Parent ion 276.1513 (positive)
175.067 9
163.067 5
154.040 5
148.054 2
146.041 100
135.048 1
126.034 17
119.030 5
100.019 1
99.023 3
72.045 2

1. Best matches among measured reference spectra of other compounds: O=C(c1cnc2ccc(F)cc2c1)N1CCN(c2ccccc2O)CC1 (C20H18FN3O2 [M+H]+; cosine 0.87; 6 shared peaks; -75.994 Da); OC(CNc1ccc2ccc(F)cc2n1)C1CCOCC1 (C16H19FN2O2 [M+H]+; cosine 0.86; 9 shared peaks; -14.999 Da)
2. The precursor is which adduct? [M+H]+
3. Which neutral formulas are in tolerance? C15H18FN3O (+2.3 ppm), C13H23FNO2P (-3.7 ppm), C9H20F3N3O3 (-6.0 ppm); 13 CHNOPSFCl formulas within 10 ppm
4. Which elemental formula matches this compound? C15H18FN3O
5. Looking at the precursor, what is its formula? C15H19FN3O+
6. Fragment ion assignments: 175.067 C10H8FN2+, 163.067 C9H8FN2+, 146.041 C9H5FN+
7. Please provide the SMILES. c12cc(F)ccc1ccc(NCCC(=O)NCCC)n2
8. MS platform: Bruker timsTOF Pro 2
9. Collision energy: 60 eV
10. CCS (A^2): 163.5
